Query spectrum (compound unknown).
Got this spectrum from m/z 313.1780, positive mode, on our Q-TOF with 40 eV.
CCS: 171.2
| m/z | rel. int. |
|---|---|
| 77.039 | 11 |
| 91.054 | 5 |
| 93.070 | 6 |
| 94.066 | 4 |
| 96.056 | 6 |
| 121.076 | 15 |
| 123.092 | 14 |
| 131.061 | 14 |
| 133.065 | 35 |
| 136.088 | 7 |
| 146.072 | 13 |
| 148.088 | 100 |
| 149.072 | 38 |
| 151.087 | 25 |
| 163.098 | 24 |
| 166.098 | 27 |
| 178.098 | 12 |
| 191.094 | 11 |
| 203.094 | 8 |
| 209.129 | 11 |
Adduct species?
[M+H]+
Monoisotopic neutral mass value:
312.1699
What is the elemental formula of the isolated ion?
C16H21N6O+
Which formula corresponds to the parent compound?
C16H20N6O
Annotated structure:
CCc1nnc(C)cc1C(=O)N1CCCC1c1ccc(N)nn1
